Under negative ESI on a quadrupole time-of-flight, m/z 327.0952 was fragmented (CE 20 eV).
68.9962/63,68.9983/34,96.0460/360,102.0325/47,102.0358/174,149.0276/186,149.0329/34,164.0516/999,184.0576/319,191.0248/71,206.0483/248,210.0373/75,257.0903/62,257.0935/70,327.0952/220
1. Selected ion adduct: [M-H]-
2. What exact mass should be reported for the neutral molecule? 328.1035
3. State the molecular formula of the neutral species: C15H15F3N2O3
4. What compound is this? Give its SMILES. c1cc(C(NC(=O)NCc2ccco2)C(F)(F)F)ccc1OC
